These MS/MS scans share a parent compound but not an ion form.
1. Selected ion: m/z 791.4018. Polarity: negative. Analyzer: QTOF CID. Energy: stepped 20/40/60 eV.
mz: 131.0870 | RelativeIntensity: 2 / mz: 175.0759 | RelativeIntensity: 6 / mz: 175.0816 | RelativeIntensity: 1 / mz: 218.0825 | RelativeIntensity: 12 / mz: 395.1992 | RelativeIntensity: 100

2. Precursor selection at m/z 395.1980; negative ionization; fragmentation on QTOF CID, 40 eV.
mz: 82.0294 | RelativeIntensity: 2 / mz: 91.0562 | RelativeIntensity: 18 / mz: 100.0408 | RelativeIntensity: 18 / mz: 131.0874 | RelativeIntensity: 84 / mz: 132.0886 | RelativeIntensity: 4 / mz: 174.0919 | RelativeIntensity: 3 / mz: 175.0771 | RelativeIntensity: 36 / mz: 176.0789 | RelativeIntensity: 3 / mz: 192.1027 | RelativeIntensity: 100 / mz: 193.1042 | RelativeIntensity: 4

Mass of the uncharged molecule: 396.2045 from 791.4018 as [2M-H]-, 396.2053 from 395.1980 as [M-H]-.
Empirical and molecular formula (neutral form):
C23H28N2O4
What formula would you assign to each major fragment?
from the [2M-H]- precursor, 395.1992 C23H27N2O4-; 218.0825 C12H12NO3-; 175.0759 C11H11O2-
Structure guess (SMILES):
O=C(O)CCC(Cc1ccccc1)NC(=O)N1CCC(CO)(c2ccccc2)C1
